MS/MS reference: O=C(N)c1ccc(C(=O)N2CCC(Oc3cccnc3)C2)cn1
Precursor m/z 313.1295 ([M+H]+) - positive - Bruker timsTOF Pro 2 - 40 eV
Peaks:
96.0448: 100
149.0350: 44
121.0403: 22
191.0817: 12
120.0446: 8
78.0344: 7
163.0508: 5
171.0558: 4
199.0507: 4
218.0929: 3
173.0712: 3
148.0762: 3
146.0604: 3
172.0393: 2
Collision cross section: 165.3
